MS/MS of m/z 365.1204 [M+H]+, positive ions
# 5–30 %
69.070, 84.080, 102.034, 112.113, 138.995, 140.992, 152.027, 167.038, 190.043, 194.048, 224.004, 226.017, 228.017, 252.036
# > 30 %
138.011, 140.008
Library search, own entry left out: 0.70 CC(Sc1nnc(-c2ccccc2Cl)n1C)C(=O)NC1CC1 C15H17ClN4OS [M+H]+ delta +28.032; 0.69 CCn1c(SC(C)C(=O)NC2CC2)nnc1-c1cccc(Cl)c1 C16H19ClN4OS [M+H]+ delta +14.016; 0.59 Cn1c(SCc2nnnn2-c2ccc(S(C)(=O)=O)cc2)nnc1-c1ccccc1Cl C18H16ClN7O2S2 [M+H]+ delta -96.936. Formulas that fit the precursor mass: C17H21ClN4OS (+1.8 ppm), C16H18FN4O3P (+8.4 ppm), C15H20F3N2O3P (-8.9 ppm), C16H20ClF3N2O2 (-9.4 ppm); 121 CHNOPSFCl formulas within 10 ppm. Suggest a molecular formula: C17H21ClN4OS. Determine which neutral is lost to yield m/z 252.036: C6H11NO. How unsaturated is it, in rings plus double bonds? 9. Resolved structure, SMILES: c1(-c2nnc(SC(C)C(=O)NC3CCCC3)n2C)ccccc1Cl. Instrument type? Bruker timsTOF Pro 2. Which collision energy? 60 eV. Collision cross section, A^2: 189.1.
